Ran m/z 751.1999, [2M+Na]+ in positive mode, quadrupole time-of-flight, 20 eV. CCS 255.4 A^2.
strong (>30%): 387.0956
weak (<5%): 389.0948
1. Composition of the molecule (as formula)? C18H18F2N2O2S
